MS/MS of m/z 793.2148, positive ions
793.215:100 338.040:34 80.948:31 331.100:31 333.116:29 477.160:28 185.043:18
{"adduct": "[M+Na]+", "neutral_mass": "770.2269", "formula": "C34H42O20", "np_class": "Shikimates and Phenylpropanoids / Flavonoids", "name": "Xanthorhamnin", "smiles": "COc1cc(O)c2c(=O)c(OC3OC(COC4OC(C)C(O)C(OC5OC(C)C(O)C(O)C5O)C4O)C(O)C(O)C3O)c(-c3ccc(O)c(O)c3)oc2c1", "main_genus": "Rhamnus", "instrument": "Orbitrap ID-X", "collision_energy": "merged NCE 20/45/60"}
